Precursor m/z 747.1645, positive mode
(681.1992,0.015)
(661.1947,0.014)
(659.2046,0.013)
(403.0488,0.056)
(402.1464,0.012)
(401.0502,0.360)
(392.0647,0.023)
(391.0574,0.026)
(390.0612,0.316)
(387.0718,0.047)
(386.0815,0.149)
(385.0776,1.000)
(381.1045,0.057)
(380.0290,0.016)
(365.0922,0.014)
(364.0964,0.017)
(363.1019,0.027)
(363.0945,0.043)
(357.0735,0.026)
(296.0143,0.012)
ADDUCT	[2M+Na]+
FORMULA	C16H18N4O2S2
INSTRUMENT	Bruker timsTOF Pro 2
COLLISION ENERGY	20 eV
CCS	290.8
